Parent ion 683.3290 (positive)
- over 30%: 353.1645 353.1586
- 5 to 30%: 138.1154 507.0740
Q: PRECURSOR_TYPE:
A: [2M+Na]+
Q: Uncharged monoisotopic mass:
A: 330.1692
Q: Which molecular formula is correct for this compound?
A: C17H22N4O3
Q: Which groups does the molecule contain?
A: amide; methoxy; pyridine; pyrrolidine; imidazole
Q: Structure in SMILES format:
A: COC1CC(c2ncc[nH]2)N(C(=O)c2ccnc(OC(C)C)c2)C1
Q: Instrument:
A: Bruker timsTOF Pro 2
Q: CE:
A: 60 eV
Q: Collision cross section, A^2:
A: 265.9
